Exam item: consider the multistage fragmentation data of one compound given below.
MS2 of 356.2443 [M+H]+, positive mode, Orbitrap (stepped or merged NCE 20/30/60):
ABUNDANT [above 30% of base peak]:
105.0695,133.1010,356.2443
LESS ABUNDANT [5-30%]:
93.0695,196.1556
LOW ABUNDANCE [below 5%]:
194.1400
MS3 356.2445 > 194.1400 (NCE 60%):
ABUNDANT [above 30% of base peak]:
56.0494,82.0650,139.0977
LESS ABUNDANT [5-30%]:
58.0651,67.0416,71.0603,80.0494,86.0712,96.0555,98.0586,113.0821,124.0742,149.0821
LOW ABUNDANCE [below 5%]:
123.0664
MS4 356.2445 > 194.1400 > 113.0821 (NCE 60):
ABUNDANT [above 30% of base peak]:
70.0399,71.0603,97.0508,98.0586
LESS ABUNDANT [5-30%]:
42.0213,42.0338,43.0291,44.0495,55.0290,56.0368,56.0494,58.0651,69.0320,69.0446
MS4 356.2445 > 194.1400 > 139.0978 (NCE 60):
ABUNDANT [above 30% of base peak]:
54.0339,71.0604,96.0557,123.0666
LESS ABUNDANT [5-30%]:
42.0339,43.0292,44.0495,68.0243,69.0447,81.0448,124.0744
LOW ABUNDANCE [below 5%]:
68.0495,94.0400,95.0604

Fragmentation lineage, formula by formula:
C20H30N5O+ -(C11H14O)-> C9H16N5+ -(C5H7N)-> C4H9N4+
C20H30N5O+ -(C11H14O)-> C9H16N5+ -(C3H5N)-> C6H11N4+
{"formula": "C20H29N5O", "smiles": "Cc1ccc(C(C)(C)C(=O)N2CCC(c3nc(N(C)C)n[nH]3)CC2)cc1"}
